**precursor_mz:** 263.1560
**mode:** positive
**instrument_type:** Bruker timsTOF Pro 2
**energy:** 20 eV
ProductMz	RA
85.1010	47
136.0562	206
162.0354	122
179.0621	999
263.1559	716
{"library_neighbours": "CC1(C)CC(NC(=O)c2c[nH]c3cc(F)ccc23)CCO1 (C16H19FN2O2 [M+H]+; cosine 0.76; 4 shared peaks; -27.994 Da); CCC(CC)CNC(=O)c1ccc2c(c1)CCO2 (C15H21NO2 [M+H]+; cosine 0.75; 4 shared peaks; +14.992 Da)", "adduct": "[M+H]+", "formula": "C15H19FN2O", "rdbe": "7", "smiles": "CC(NC(=O)c1c[nH]c2cc(F)ccc12)C(C)(C)C"}
